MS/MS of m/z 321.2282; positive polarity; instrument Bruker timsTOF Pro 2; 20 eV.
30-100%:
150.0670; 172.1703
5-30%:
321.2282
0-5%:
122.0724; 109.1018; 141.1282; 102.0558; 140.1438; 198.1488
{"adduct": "[M+H]+", "candidate_formulas": "C17H36OS2 (+0.5 ppm), C17H28N4O2 (-0.9 ppm), C12H29ClN8 (+1.7 ppm), C14H29FN4O3 (-4.5 ppm), C13H24N10 (+7.4 ppm); 12 CHNOPSFCl formulas within 10 ppm", "formula": "C17H28N4O2", "smiles": "CCC1(CC)C(OC)CC1N(C)C(=O)NCc1ccnc(C)n1"}
